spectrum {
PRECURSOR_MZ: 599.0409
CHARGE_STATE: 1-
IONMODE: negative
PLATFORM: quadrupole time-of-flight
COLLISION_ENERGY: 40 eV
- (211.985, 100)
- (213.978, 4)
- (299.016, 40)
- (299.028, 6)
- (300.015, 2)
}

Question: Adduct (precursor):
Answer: [2M-H]-
Question: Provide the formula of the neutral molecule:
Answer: C11H12N2O4S2
Question: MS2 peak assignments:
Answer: 211.985 C8H6NO2S2-
Question: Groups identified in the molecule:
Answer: carboxylic acid, sulfonamide, benzene ring, thiazole
Question: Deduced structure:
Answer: Cc1nc2ccc(S(=O)(=O)N(C)CC(=O)O)cc2s1
